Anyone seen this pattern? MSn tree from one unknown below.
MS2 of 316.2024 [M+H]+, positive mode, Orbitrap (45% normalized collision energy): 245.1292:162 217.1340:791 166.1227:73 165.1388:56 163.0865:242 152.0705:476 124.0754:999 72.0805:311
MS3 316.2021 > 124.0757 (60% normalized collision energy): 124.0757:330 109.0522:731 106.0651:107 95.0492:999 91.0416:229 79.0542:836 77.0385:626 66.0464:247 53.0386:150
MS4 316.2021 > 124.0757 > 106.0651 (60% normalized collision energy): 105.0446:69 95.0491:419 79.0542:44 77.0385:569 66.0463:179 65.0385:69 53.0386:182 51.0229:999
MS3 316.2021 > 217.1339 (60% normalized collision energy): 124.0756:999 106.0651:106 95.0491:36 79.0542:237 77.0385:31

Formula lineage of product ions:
C18H26N3O2+ -(C11H16N2O)-> C7H10NO+ -(H2O)-> C7H8N+
C18H26N3O2+ -(C5H9NO)-> C13H17N2O+
Neutral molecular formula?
C18H25N3O2
Structure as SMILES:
CCc1ccnc(C(=O)N2CCC(C(=O)N3CCCC3)CC2)c1
Record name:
4-ethyl-2-[4-(pyrrolidine-1-carbonyl)piperidine-1-carbonyl]pyridine
